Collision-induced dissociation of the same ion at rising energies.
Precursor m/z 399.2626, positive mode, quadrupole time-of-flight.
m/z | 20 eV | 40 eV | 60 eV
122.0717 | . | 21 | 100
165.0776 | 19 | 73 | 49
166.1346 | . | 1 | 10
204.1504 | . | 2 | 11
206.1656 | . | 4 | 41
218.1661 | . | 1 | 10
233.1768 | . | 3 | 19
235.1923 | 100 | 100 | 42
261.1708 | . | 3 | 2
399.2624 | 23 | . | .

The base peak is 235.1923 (C13H23N4+) when the collision energy is low and 122.0717 (C6H8N3+) when it is high.
Adduct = [M+H]+
Fragments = 235.1923 C13H23N4+, 233.1768 C13H21N4+, 206.1656 C12H20N3+, 204.1504 C12H18N3+, 166.1346 C9H16N3+, 165.0776 C7H9N4O+, 122.0717 C6H8N3+
Formula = C20H30N8O
Smiles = O=C(NCc1nnc2n1CCC2)N1CCCC(c2n[nH]c(C3CCCCC3)n2)C1
